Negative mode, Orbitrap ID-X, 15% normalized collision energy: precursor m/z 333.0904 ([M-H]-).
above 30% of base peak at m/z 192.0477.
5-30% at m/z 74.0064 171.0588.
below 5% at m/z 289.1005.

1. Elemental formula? C16H18N2O4S
2. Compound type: Amino acids, peptides, and analogues
3. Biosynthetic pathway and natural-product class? Amino acids and Peptides > β-lactams > Penicillins
4. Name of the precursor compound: penicillin g
5. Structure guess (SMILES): CC1(C)SC2C(NC(=O)Cc3ccccc3)C(=O)N2C1C(=O)O
6. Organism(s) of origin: Penicillium chrysogenum, Penicillium rubrum
